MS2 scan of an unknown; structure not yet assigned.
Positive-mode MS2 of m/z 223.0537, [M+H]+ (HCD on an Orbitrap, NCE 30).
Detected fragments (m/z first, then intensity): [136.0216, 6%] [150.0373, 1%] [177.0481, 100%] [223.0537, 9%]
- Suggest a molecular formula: C10H10N2O2S
- In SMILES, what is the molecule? CN(CC(=O)O)c1nc2ccccc2s1
